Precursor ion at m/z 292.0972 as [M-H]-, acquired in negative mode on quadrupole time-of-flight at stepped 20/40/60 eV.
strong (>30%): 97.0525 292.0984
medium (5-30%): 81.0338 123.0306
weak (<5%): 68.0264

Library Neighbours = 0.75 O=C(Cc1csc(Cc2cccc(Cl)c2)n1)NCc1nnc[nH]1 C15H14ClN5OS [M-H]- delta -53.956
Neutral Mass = 293.1043
Formula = C13H16ClN5O
Fragments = 123.0306 C4H3N4O-; 97.0525 C3H5N4-
Smiles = C(NC(=O)C(c1ccc(Cl)cc1)N(C)C)c1nnc[nH]1
